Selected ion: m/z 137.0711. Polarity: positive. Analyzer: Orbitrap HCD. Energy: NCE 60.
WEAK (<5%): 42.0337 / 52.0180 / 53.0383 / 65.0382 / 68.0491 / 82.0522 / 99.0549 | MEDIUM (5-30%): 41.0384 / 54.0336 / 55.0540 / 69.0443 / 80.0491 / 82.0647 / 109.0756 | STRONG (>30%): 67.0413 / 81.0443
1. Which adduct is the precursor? [M+H-H2O]+
2. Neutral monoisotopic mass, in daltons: 154.0742
3. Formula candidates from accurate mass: C7H10N2O2 (+1.0 ppm)
4. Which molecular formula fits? C7H10N2O2
5. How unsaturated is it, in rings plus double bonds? 4
